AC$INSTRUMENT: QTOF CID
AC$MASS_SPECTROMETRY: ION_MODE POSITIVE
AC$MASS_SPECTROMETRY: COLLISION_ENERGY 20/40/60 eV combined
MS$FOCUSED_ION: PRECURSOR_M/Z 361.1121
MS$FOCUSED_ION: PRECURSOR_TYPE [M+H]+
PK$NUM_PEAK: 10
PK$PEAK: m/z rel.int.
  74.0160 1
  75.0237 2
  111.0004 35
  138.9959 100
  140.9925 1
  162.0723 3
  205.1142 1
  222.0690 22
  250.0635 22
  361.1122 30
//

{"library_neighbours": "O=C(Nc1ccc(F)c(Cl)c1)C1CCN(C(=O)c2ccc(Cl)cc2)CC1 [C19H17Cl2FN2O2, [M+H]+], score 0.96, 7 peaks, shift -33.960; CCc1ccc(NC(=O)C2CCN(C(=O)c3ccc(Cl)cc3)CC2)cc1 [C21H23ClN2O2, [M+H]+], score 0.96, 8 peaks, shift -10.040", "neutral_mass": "360.1041", "formula": "C19H18ClFN2O2", "precursor_ion": "C19H19ClFN2O2+", "smiles": "O=C(Nc1ccc(F)cc1)C1CCN(C(=O)c2ccc(Cl)cc2)CC1", "name": "1-(4-chlorobenzoyl)-N-(4-fluorophenyl)piperidine-4-carboxamide"}
